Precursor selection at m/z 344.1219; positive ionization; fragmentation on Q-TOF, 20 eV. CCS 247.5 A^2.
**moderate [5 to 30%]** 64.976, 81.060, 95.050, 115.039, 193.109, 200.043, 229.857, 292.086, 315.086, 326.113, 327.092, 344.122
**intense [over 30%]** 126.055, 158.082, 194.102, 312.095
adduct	[M+H]+
formula	C15H16F3N3O3
smiles	N#Cc1nc(NCC(C(=O)O)C2CCOCC2)ccc1C(F)(F)F
